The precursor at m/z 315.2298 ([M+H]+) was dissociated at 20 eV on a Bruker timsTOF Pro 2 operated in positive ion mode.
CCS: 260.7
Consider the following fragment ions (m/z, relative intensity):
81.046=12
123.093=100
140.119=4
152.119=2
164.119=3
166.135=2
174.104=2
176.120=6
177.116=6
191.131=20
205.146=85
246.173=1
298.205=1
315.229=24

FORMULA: C17H26N6
SMILES: CC(C)n1cncc1CN1CCCC1c1ccc(N(C)C)nn1
